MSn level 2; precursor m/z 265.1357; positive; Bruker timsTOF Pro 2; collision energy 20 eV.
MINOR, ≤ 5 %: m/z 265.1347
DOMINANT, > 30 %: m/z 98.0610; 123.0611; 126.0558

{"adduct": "[M+H]+", "neutral_mass": "264.1274", "candidate_formulas": "C15H21O2P (+1.9 ppm), C14H17FN2O2 (+3.9 ppm), C14H20N2OS (-4.6 ppm), C9H15F3N6 (-9.9 ppm); 14 CHNOPSFCl formulas within 10 ppm", "formula": "C14H17FN2O2", "name": "N-[(4-fluoro-3-methylphenyl)methyl]-2-(2-oxopyrrolidin-1-yl)acetamide", "smiles": "Cc1cc(CNC(=O)CN2CCCC2=O)ccc1F"}
